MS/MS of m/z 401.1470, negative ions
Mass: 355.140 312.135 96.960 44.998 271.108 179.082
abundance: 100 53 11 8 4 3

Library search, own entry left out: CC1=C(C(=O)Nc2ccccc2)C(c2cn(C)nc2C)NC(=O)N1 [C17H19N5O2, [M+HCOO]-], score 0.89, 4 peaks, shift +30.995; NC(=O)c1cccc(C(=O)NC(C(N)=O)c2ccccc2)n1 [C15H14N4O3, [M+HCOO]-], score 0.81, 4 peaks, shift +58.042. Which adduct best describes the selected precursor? [M+HCOO]-. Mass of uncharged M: 356.1485. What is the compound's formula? C18H20N4O4. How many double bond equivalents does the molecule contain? 11. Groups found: amide; pyridine; pyrrolidine. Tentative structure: CC(C)c1cc(C(=O)N2CC3CC2C3c2ocnc2C(N)=O)cc(=O)[nH]1. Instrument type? Orbitrap ID-X. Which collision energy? NCE 20.
